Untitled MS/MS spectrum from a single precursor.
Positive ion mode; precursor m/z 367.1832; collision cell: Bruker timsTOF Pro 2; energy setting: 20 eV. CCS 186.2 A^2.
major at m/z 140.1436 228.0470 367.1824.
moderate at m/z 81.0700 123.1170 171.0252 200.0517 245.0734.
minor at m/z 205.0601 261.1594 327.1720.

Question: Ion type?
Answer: [M+H-H2O]+
Question: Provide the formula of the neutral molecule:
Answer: C19H26F2N2O4
Question: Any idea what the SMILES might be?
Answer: c1cccc(C(=O)NCC(=O)NCC(C)(O)C2CCCCC2)c1OC(F)F
Question: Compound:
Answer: N-(2-cyclohexyl-2-hydroxypropyl)-2-{[2-(difluoromethoxy)phenyl]formamido}acetamide
